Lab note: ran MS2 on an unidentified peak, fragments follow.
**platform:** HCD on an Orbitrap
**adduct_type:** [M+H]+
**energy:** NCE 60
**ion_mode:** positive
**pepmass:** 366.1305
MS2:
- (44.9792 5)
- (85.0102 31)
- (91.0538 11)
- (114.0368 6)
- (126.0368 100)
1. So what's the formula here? C17H23N3O2S2
2. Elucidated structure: C(c1ccccc1)S(=O)(=O)N1CC(N(C)Cc2sc(C)nc2C)C1
